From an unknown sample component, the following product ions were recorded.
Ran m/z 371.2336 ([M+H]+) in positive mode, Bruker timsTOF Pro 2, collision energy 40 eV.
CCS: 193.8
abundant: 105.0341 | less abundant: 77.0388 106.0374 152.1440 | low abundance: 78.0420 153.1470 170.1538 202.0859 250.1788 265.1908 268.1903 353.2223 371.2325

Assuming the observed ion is [M+H]+, M is 371.2336 - 1.0073 = 370.2263 Da.
43 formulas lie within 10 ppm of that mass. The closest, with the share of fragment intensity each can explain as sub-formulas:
C19H31FN2O4 -1.2 ppm, 97%
C22H30N2O3 +1.8 ppm, 99%
C19H34N2O3S -7.3 ppm, 95%
Coverage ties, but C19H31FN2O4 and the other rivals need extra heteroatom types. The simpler C22H30N2O3 is right (+1.8 ppm; RDBE 9).
What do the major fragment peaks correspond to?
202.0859 C12H12NO2+, loss of C10H19NO
170.1538 C10H20NO+, loss of C12H11NO2
152.1440 C10H18N+, loss of C12H13NO3
105.0341 C7H5O+, loss of C15H26N2O2; benzoyl
77.0388 C6H5+, loss of C16H26N2O3; phenyl
Cleavage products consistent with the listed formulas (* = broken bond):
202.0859 *C(=O)C1CCN(C(=O)c2ccccc2)C1
170.1538 *N1CCC(O)C(C2CCCC2)C1
152.1440 *C1CCN(*)CC1C1CCCC1
105.0341 *C(=O)c1ccccc1
The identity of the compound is O=C(c1ccccc1)N1CCC(C(=O)N2CCC(O)C(C3CCCC3)C2)C1, formula C22H30N2O3.
